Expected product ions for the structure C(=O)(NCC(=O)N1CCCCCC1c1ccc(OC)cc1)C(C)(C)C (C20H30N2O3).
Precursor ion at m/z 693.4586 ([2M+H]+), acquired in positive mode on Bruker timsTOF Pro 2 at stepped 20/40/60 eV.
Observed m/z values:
m/z	Abundance
121.066	8
142.087	6
189.130	3
206.155	64
347.234	100
Ion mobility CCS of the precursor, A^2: 258.0
